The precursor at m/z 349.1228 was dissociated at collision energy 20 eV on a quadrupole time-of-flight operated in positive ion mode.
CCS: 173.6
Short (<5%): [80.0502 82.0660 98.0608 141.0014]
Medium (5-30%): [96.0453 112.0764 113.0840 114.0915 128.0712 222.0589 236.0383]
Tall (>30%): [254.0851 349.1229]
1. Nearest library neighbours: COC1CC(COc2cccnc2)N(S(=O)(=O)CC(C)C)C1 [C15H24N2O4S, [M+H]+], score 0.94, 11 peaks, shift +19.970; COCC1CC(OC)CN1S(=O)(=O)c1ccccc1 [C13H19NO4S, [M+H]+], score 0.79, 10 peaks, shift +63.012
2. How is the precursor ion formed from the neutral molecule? [M+H]+
3. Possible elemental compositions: C13H19F2N4O3P (-2.2 ppm), C17H20N2O4S (+3.3 ppm), C20H17ClN4 (+3.9 ppm); 93 CHNOPSFCl formulas within 10 ppm
4. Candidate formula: C17H20N2O4S
5. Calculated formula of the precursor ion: C17H21N2O4S+
6. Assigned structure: COC1CC(COc2cccnc2)N(S(=O)(=O)c2ccccc2)C1
7. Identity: 3-{[(2S,4R)-1-(benzenesulfonyl)-4-methoxypyrrolidin-2-yl]methoxy}pyridine
